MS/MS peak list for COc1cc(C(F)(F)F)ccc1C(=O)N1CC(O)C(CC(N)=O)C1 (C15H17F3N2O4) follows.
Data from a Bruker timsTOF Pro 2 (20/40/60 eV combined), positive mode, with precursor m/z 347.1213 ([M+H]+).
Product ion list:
M/Z & abundance & annotation \\
68.0502 & 3 & C4H6N+ \\
127.0358 & 6 & C7H5F2+ \\
127.0871 & 10 & C6H11N2O+ \\
132.0189 & 2 & C6H3F3+ \\
145.0265 & 27 & C7H4F3+ \\
160.0138 & 17 & C7H3F3O+ \\
173.0299 & 3 &  \\
188.0088 & 2 & C8H3F3O2+ \\
203.0322 & 100 & C9H6F3O2+ \\
347.1221 & 18 & C15H18F3N2O4+ \\
